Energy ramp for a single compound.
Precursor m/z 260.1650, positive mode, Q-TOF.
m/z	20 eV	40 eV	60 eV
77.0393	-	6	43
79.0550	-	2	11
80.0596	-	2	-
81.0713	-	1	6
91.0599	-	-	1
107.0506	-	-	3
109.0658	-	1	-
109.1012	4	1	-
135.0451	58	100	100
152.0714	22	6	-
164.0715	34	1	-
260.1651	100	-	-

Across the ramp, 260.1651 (C16H22NO2+) is the base peak at the low end and 135.0451 (C8H7O2+) at the high end.
1. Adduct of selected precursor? [M+H-CH3OH]+
2. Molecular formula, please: C17H25NO3
3. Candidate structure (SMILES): COC1CCC(C)(CNC(=O)c2occ3c2CCC3)CC1
